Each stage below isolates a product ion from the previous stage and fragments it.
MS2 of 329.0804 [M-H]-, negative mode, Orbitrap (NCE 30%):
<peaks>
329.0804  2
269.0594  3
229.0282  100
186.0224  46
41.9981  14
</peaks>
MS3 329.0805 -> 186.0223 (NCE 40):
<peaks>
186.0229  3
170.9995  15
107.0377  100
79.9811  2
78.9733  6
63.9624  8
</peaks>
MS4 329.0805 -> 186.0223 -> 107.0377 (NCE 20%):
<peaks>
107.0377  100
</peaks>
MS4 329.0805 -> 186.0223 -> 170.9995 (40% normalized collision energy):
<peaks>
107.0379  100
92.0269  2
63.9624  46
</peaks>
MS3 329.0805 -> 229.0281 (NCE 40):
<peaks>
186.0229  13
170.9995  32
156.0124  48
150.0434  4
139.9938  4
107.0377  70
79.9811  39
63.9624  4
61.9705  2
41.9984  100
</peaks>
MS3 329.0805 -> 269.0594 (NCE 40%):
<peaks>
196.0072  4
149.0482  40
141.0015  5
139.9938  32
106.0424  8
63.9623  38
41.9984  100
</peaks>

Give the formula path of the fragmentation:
C13H17N2O6S- -(C6H9NO3)-> C7H8NO3S- -(CH3O2S)-> C6H5NO-
C13H17N2O6S- -(C6H9NO3)-> C7H8NO3S- -(CH3)-> C6H5NO3S-
C13H17N2O6S- -(C5H8O2)-> C8H9N2O4S-
C13H17N2O6S- -(C2H4O2)-> C11H13N2O4S-
formula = C13H18N2O6S
smiles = COc1ccc(S(=O)(=O)NC(C)(C)CC(=O)O)cc1C(N)=O
